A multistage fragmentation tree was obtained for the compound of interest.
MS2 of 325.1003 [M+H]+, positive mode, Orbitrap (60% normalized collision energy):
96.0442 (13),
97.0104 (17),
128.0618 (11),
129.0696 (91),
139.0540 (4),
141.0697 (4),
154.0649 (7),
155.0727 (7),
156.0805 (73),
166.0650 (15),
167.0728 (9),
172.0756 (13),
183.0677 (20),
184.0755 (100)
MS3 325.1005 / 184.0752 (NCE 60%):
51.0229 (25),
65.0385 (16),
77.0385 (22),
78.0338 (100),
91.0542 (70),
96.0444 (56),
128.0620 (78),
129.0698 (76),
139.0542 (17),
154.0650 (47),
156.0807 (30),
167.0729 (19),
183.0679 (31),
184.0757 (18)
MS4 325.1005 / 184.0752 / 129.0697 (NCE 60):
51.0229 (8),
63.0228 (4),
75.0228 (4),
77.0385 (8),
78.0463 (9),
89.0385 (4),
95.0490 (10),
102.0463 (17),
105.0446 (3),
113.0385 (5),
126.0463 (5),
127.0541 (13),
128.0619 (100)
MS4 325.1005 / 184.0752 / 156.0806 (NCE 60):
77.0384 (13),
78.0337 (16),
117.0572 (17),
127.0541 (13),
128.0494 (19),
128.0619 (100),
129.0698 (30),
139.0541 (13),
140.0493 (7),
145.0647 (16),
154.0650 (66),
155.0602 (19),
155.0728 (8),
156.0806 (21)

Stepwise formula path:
C18H17N2O2S+, minus C6H7NOS gives C12H10NO+, minus C2HNO gives C10H9+
C18H17N2O2S+, minus C6H7NOS gives C12H10NO+, minus CO gives C11H10N+
Q: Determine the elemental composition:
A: C18H16N2O2S
Q: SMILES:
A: O=C(Cc1ccsc1)NCc1cccnc1Oc1ccccc1
Q: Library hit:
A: N-[(2-PHENOXYPYRIDIN-3-YL)METHYL]-2-(THIOPHEN-3-YL)ACETAMIDE
